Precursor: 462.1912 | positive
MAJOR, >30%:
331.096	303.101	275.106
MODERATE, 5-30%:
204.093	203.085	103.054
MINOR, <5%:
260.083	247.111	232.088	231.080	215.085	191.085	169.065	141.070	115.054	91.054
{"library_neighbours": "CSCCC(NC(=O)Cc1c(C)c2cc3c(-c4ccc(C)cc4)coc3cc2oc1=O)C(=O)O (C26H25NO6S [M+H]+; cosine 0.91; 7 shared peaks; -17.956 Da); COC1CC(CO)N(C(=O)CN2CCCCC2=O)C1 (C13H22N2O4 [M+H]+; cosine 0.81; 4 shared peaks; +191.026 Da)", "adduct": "[M+H]+", "candidate_formulas": "C27H27NO6 (+0.2 ppm), C13H30ClFN9O4P (+1.8 ppm), C19H25FN9O2P (-3.0 ppm); 99 CHNOPSFCl formulas within 5 ppm", "formula": "C27H27NO6", "class": "Benzofurans", "name": "EiM07-29288", "smiles": "Cc1oc2cc3oc(=O)c(CC(=O)NC(CC(C)C)C(=O)O)c(C)c3cc2c1-c1ccccc1", "instrument": "Orbitrap ID-X, MSn scans merged into one pseudo-MS2", "collision_energy": "NCE 15/20/40/60 merged"}
